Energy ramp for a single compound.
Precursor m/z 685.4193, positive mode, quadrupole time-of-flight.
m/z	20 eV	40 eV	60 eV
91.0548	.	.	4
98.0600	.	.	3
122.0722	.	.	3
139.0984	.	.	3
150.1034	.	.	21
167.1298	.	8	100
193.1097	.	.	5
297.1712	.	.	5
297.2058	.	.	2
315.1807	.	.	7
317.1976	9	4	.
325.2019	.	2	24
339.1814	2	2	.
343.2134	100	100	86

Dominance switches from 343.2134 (C19H27N4O2+) to 167.1298 (C8H15N4+) across the collision energy range.
- which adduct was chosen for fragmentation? [2M+H]+
- What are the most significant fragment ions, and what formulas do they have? 343.2134 C19H27N4O2+; 325.2019 C19H25N4O+; 167.1298 C8H15N4+; 150.1034 C8H12N3+
- Based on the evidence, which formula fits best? C19H26N4O2
- Give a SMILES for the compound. C1CC(c2nnc(CNC(=O)C(C)(O)CCc3ccccc3)n2C)C1
